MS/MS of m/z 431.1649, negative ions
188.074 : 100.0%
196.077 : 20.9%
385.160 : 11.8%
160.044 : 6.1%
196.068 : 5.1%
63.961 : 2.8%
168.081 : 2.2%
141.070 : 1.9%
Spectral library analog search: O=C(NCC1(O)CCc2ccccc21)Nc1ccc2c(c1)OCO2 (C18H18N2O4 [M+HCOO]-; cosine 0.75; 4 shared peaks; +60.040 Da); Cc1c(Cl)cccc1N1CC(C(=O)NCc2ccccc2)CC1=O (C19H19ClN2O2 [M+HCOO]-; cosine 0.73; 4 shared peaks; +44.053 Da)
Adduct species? [M+HCOO]-
Candidate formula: C21H26N2O3S
SMILES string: c1(CNC(=O)N2CCCC3(CCS(=O)(=O)C3)C2)ccc(C)c2ccccc12
Compound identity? N-[(4-methylnaphthalen-1-yl)methyl]-2,2-dioxo-2lambda6-thia-7-azaspiro[4.5]decane-7-carboxamide
Instrument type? Bruker timsTOF Pro 2
Which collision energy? 40 eV
CCS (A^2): 210.3
